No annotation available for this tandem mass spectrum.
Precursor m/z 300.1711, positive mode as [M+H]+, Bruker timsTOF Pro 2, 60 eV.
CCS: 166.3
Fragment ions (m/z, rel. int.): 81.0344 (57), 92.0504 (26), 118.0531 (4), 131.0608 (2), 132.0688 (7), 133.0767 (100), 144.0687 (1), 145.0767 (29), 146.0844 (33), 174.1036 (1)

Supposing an [M+H]+ ion, M works out to 300.1711 - 1.0073 = 299.1638 Da.
formula_candidates=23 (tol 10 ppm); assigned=C17H21N3O2; error=+1.5 ppm; rdbe=9
Explained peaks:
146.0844 C9H10N2+, loss of C8H12NO2
145.0767 C9H9N2+, loss of C8H13NO2
133.0767 C8H9N2+, loss of C9H13NO2
132.0688 C8H8N2+, loss of C9H14NO2
118.0531 C7H6N2+, loss of C10H16NO2
92.0504 C6H6N+, loss of C11H16N2O2
81.0344 C5H5O+, loss of C12H17N3O
Cleavage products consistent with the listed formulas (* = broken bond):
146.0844 *Cc1cnc2cc(C)ccn12
145.0767 *Cc1cnc2cc(C)ccn12
133.0767 *c1cnc2cc(C)ccn12
132.0688 *c1cnc2cc(C)ccn12
Taken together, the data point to COCCN(Cc1ccco1)Cc1cnc2cc(C)ccn12 (C17H21N3O2).
